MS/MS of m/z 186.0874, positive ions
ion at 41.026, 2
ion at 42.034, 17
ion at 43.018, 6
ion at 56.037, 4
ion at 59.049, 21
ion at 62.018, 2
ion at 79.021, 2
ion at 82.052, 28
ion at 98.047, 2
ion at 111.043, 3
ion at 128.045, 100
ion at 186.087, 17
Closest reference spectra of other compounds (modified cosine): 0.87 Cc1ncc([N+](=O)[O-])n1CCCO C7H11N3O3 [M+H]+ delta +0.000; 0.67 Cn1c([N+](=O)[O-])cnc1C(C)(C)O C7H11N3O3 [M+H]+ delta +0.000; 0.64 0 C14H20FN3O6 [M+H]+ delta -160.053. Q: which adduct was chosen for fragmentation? [M+H]+. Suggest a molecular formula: C7H11N3O3. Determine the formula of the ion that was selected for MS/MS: C7H12N3O3+. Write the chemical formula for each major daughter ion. 128.045 C4H6N3O2+, 82.052 C4H6N2+, 59.049 C3H7O+. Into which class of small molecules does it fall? Imidazoles. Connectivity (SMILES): Cc1ncc([N+](=O)[O-])n1CC(C)O. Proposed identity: Secnidazole. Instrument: Orbitrap ID-X, MSn scans merged into one pseudo-MS2. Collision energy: merged NCE 20/30/40/60.
